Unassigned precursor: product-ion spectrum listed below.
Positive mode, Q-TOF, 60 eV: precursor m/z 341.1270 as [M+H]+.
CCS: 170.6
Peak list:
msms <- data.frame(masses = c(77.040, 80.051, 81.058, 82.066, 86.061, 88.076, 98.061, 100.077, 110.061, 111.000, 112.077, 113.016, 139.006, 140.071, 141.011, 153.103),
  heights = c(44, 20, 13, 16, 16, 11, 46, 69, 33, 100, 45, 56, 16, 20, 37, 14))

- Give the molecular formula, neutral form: C16H21ClN2O4
- What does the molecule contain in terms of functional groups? amide, alcohol, tertiary amine, benzene ring, morpholine, pyrrolidine, aryl chloride
- Elucidated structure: O=C(COc1ccccc1Cl)N1CC(O)C(N2CCOCC2)C1
